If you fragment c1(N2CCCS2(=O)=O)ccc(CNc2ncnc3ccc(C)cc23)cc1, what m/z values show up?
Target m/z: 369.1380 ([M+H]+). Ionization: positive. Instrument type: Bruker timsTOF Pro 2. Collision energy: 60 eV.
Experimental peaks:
+++, 30-100%: 118.0655 [C8H8N+]
++, 5-30%: 90.0464 [C7H6+], 91.0545 [C7H7+], 106.0652 [C7H8N+], 117.0574 [C8H7N+], 130.0652 [C9H8N+], 144.0811 [C10H10N+], 146.0968 [C10H12N+], 162.0919, 210.0590 [C10H12NO2S+]
+, 0-5%: 104.0626 [C8H8+], 116.0494 [C8H6N+], 117.0703 [C9H9+], 119.0857, 128.0621 [C10H8+], 131.0727 [C9H9N+]
CCS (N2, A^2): 194.0
